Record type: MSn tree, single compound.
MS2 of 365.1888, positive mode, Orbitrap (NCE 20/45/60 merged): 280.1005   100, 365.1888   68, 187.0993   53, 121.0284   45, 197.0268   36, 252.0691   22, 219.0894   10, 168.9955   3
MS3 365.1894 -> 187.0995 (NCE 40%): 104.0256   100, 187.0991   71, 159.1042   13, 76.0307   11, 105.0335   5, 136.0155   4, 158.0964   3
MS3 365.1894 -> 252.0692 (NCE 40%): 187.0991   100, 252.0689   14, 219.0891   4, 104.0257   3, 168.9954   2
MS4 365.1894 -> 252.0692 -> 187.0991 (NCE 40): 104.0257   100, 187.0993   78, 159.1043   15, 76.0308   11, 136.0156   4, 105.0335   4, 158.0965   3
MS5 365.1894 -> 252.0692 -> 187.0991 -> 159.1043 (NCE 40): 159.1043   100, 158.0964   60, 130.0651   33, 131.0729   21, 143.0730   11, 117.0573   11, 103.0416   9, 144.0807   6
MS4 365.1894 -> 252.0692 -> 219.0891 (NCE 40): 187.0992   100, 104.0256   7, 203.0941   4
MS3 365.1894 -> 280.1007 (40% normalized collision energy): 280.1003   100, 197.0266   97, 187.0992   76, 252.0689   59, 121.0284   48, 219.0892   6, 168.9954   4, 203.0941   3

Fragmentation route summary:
C19H29N2O3S+ -(C7H16NO2S)-> C12H13NO+
C19H29N2O3S+ -(C7H15N)-> C12H14NO3S+ -(HO2S)-> C12H13NO+ -(CO)-> C11H13N+
C19H29N2O3S+ -(C7H15N)-> C12H14NO3S+ -(HS)-> C12H13NO3+
C19H29N2O3S+ -(C5H11N)-> C14H18NO3S+
- What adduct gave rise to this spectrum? [M+H]+
- Identify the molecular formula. C19H28N2O3S
- Can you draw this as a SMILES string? CCS(=O)(=O)c1ccc(C(=O)N2CCCC2CN2CCCCC2)cc1
